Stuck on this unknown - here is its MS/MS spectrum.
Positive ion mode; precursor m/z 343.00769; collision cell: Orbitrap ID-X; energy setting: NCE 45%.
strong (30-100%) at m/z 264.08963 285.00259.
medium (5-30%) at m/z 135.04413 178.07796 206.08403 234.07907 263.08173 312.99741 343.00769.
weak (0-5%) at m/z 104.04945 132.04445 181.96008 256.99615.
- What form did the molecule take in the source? [M+H]+
- Chemical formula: C16H11BrN2O2
- Assigned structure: Brc1cccc(-c2cc(-c3ccc4c(c3)OCO4)[nH]n2)c1
